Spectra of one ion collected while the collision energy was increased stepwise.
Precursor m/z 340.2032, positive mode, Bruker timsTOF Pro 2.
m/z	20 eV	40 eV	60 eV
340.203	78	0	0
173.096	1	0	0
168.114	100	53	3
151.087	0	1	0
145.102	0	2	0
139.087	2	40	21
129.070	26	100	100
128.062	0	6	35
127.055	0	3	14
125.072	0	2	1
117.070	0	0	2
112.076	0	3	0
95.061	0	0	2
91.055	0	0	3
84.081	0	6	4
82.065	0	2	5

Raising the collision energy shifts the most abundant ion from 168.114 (C8H14N3O+) to 129.070 (C10H9+).
{"adduct": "[M+H]+", "formula": "C20H25N3O2", "smiles": "Cc1noc(C2CCCN(C(=O)CC3CCc4ccccc4C3)C2)n1"}
